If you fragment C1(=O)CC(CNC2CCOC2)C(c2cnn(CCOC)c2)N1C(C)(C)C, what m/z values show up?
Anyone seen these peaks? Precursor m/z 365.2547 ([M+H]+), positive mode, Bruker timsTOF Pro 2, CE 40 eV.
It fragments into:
m/z;intensity;Ion
133.0761;0.15;C8H9N2+
139.0868;0.14;C7H11N2O+
161.0711;0.35;C9H9N2O+
165.1027;0.36;C9H13N2O+
193.0978;0.28;C10H13N2O2+
210.1245;0.56;C10H16N3O2+
234.1604;0.20;C13H20N3O+
266.1870;1.00;C14H24N3O2+
CCS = 189.6
